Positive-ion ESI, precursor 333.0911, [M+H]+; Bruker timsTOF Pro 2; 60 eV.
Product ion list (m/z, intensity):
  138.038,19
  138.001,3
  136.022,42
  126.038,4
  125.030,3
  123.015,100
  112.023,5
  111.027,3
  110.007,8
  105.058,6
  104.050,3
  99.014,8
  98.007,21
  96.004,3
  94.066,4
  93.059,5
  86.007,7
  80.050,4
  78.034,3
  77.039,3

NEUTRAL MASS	332.0831
PRECURSOR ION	C16H17N2O4S+
FORMULA	C16H16N2O4S
RDBE	10
SMILES	Cc1cc(NC(=O)c2cnc(C3CCCO3)s2)ccc1C(=O)O
